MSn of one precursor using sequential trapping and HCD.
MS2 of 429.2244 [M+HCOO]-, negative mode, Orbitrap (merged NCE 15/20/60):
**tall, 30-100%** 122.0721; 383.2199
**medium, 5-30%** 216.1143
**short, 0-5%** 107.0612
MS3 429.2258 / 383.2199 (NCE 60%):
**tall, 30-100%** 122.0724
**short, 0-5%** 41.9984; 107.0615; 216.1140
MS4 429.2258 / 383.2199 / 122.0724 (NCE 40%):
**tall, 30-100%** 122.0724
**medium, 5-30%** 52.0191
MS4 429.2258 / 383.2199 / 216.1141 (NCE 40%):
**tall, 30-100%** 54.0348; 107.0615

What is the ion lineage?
C21H29N6O4-, minus CH2O2 gives C20H27N6O2-, minus C14H19N3O2 gives C6H8N3-
C21H29N6O4-, minus CH2O2 gives C20H27N6O2-, minus C8H13N3O gives C12H14N3O-
Candidate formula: C20H28N6O2. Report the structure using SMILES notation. CC1Cc2c(C(=O)N3CCC(n4nnc5c4CCCC5)CC3)n[nH]c2C(C)O1.
